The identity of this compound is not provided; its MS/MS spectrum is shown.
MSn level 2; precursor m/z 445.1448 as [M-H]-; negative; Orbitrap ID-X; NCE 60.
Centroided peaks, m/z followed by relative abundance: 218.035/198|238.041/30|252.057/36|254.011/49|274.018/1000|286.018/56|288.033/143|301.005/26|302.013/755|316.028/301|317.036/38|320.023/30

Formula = C22H24ClFN4O3
Name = Gefitinib
Smiles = COc1cc2ncnc(Nc3ccc(F)c(Cl)c3)c2cc1OCCCN1CCOCC1
